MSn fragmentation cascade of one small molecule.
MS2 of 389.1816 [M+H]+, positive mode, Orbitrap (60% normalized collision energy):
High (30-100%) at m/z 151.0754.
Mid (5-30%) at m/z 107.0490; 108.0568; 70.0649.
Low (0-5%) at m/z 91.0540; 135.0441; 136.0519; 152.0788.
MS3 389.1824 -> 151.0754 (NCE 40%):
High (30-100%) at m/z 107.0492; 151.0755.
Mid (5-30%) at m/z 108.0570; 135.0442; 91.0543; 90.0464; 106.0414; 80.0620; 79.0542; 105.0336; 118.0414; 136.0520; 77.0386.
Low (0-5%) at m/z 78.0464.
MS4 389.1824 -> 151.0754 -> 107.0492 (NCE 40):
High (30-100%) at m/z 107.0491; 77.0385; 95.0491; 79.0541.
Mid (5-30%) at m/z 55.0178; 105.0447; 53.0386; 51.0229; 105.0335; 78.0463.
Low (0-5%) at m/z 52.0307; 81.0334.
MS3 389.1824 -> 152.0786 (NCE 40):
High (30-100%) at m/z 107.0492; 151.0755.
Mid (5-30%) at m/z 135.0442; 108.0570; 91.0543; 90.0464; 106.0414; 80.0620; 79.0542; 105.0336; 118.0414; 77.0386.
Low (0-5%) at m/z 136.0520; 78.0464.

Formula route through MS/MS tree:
C19H25N4O5+ -(C10H14N4O3)-> C9H11O2+ -(C2H4O)-> C7H7O+
formula: C19H24N4O5
smiles: COc1ccc(CNC(=O)N2CCC(Oc3nccnc3OC)C2)cc1OC
